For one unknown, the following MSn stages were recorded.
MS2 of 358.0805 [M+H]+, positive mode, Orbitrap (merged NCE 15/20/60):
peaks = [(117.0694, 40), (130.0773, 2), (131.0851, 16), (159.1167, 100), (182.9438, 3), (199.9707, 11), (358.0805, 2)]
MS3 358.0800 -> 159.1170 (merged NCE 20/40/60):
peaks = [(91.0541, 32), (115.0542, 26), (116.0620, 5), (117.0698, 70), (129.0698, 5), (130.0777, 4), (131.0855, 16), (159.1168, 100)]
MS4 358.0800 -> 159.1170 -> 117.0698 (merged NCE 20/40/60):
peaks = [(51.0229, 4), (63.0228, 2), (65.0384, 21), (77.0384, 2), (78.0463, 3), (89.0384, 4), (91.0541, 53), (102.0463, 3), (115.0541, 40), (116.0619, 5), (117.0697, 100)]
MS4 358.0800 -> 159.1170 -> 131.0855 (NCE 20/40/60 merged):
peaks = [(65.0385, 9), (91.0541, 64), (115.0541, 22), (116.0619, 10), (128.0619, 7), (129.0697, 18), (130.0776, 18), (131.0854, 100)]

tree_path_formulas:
C19H21BrNO+ -(C7H6BrNO)-> C12H15+ -(C3H6)-> C9H9+
C19H21BrNO+ -(C7H6BrNO)-> C12H15+ -(C2H4)-> C10H11+
FORMULA	C19H20BrNO
SMILES	CC(NC(=O)c1ccc(Br)cc1)c1ccc2c(c1)CCCC2
